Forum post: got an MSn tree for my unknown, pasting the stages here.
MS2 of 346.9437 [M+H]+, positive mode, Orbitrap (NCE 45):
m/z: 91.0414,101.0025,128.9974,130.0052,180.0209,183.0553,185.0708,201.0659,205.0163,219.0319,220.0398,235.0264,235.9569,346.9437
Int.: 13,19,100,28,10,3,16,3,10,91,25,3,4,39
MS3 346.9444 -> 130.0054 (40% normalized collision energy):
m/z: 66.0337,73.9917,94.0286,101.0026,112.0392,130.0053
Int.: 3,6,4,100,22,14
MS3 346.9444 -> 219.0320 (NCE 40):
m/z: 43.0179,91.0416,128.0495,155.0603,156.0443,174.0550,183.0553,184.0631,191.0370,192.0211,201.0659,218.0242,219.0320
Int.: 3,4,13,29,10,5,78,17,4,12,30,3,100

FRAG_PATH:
C11H9ClIN2O+ -(C6H4IN)-> C5H5ClNO+
C11H9ClIN2O+ -(HI)-> C11H8ClN2O+
Formula: C11H8ClIN2O
Smiles: Cc1nc(I)ccc1Oc1ccnc(Cl)c1
